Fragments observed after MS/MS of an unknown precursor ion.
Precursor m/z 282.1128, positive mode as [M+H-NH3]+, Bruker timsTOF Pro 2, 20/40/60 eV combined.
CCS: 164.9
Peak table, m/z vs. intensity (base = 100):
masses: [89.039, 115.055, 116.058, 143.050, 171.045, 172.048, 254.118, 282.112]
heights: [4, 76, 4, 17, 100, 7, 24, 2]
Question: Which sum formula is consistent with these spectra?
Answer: C17H18N2O3
Question: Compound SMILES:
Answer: NC(=O)C1CCCCN1C(=O)c1cccc(-c2ccoc2)c1
